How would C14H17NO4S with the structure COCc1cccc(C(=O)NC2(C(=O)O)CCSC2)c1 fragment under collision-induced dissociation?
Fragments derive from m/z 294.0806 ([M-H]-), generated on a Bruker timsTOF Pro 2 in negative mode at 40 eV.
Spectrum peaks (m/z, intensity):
121.066	27	C8H9O-
157.053	3
163.076	100
172.078	7	C11H10NO-
189.079	2	C11H11NO2-
204.103	68	C12H14NO2-
CCS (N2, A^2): 174.8
